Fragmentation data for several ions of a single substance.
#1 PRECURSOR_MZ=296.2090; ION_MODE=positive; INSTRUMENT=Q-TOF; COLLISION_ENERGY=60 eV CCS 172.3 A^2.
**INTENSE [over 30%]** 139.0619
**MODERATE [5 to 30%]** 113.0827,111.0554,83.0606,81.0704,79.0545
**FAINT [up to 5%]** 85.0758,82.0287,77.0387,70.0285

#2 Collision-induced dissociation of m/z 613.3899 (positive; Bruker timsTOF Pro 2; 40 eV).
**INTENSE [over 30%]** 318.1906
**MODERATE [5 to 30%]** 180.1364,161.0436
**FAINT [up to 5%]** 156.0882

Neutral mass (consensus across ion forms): 295.2017 from 296.2090 as [M+H]+, 295.2003 from 613.3899 as [2M+Na]+
Which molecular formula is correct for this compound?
C14H25N5O2
Fragment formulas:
from the [M+H]+ precursor, 139.0619 C5H7N4O+, 111.0554 C5H7N2O+, 83.0606 C4H7N2+, 81.0704 C6H9+, 79.0545 C6H7+
Canonical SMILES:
Cc1c(NC(=O)NC(C)(CO)C2CCCCC2)nnn1C
